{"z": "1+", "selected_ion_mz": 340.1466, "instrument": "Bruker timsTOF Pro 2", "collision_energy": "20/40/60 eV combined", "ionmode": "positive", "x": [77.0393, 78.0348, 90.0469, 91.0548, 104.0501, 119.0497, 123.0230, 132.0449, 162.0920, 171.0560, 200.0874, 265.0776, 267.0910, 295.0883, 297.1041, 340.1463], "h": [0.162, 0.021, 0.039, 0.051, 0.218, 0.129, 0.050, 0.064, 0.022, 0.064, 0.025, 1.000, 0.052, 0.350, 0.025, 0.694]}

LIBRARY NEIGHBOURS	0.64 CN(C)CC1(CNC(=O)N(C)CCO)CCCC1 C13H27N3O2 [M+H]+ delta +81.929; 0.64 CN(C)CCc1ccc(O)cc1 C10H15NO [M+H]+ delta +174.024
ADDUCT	[M+H]+
FORMULA	C19H18FN3O2
FRAGMENTS	295.0883 C17H12FN2O2+, 265.0776 C16H10FN2O+, 119.0497 C8H7O+
SMILES	CN(C)Cc1cccc(C(=O)Nc2cc(-c3ccccc3F)on2)c1
